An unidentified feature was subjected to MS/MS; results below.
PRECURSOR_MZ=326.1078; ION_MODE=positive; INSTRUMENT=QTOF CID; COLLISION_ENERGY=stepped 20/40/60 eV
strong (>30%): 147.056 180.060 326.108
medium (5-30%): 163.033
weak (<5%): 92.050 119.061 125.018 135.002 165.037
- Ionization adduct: [M+H]+
- Formula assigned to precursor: C16H16N5OS+
- Identify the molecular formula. C16H15N5OS
- Double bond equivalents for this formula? 12
- Connectivity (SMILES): CCc1nc(NCc2ccc3[nH]c(=O)[nH]c3c2)c2ccsc2n1
- Name: 5-[({2-ethylthieno[2,3-d]pyrimidin-4-yl}amino)methyl]-2,3-dihydro-1H-1,3-benzodiazol-2-one
